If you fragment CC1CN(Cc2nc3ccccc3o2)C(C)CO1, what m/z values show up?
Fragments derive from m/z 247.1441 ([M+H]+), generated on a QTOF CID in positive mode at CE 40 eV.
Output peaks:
{70.065, 0.13} = C4H8N+; {86.060, 0.03} = C4H8NO+; {98.097, 0.03} = C6H12N+; {110.097, 0.10} = C7H12N+; {128.107, 1.00} = C7H14NO+
Ion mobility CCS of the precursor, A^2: 156.2
